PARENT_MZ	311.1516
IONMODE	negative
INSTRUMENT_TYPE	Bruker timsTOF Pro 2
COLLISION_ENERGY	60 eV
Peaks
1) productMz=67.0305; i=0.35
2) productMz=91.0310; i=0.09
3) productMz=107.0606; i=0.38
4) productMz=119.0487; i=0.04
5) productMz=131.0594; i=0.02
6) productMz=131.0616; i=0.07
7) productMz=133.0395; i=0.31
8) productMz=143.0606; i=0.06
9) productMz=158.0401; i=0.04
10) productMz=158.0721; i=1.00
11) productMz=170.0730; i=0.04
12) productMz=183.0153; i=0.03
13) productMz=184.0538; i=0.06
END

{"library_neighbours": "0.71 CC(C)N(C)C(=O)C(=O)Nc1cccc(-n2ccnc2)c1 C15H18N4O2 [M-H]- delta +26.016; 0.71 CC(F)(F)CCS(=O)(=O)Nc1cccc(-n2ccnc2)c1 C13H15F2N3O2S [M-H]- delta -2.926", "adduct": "[M-H]-", "formula": "C17H20N4O2", "rdbe": "10", "smiles": "C=C(C)CN(CC)C(=O)C(=O)Nc1cccc(-n2ccnc2)c1", "name": "N-ethyl-N'-[3-(1H-imidazol-1-yl)phenyl]-N-(2-methylprop-2-en-1-yl)ethanediamide"}
